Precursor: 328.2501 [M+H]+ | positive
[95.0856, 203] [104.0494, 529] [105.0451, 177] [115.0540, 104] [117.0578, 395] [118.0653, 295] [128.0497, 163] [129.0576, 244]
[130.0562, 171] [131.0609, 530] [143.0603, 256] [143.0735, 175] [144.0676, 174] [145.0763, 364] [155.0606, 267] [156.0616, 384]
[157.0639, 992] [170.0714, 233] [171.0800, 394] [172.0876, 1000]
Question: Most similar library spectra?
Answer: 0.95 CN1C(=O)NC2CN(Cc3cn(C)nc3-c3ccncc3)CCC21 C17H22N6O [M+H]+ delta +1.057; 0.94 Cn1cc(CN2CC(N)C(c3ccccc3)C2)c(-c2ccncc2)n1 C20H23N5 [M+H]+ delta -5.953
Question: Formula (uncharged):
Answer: C19H29N5
Question: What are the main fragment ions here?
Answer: 172.0876 C10H10N3+; 171.0800 C10H9N3+; 157.0639 C9H7N3+; 155.0606 C10H7N2+; 143.0603 C9H7N2+
Question: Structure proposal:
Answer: CN(C)C1(CNCc2cn(C)nc2-c2ccncc2)CCCCC1
Question: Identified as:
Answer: N,N-dimethyl-1-[({[1-methyl-3-(pyridin-4-yl)-1H-pyrazol-4-yl]methyl}amino)methyl]cyclohexan-1-amine
Question: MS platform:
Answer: Bruker timsTOF Pro 2
Question: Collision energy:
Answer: 60 eV
Question: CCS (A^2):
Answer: 177.3
